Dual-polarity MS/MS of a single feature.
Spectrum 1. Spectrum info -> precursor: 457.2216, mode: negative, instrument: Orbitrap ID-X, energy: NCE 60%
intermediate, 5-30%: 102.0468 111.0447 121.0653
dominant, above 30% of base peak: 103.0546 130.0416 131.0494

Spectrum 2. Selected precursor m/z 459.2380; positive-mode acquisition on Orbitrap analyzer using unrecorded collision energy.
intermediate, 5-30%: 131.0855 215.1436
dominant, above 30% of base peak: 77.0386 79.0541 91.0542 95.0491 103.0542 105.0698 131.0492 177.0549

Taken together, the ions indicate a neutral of 458.2289 from 457.2216 as [M-H]-, 458.2307 from 459.2380 as [M+H]+.
Formula: C26H34O7. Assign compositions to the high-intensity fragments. from the [M+H]+ precursor, 177.0549 C10H9O3+, 131.0492 C9H7O+, 103.0542 C8H7+, 95.0491 C6H7O+, 91.0542 C7H7+. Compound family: Fatty acids and conjugates. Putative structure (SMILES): C(C=CC=CC(=O)OC1CCC2(CO2)C(C2(C)OC2CC=C(C)C)C1OC)=CC=CC(=O)O. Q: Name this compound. fumagillin. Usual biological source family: Trichocomaceae.
